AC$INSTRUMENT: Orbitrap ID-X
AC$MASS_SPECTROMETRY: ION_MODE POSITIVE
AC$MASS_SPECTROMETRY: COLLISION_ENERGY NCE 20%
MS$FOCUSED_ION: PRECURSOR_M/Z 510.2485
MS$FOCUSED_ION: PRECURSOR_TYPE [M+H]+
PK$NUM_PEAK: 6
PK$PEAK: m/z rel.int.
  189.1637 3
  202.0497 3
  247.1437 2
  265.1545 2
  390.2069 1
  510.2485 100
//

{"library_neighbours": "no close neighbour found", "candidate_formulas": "C29H35NO7 (-0.3 ppm), C20H37FN5O7P (-0.5 ppm), C28H33F2N5S (-2.5 ppm), C22H33ClFN9O2 (-3.4 ppm), C24H45Cl2N3S2 (-3.9 ppm); 116 CHNOPSFCl formulas within 5 ppm", "formula": "C29H35NO7", "class": "Lipids and lipid-like molecules / Steroids and steroid derivatives", "groups": "ester; pyridine", "smiles": "CC(=O)OCC1(C)C(OC(C)=O)CCC2(C)C3Cc4c(cc(-c5cccnc5)oc4=O)OC3(C)CCC12", "name": "Pyripyropene O", "reported_from": "Aspergillus fumigatus"}
